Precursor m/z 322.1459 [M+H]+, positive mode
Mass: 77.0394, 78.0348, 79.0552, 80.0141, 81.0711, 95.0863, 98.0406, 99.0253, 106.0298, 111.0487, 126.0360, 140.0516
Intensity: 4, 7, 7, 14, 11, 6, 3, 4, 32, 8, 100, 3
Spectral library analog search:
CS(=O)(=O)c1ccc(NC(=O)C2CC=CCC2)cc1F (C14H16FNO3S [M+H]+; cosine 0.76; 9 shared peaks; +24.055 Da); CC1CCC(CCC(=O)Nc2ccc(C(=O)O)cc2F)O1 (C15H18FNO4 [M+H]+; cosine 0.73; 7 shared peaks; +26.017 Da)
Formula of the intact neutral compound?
C17H20FNO4
Identify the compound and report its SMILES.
Fc1cc(NC(=O)CC2=CCCCC2)ccc1OC(C)C(=O)O
Instrument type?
Bruker timsTOF Pro 2
CE:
60 eV
Collision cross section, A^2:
182.7
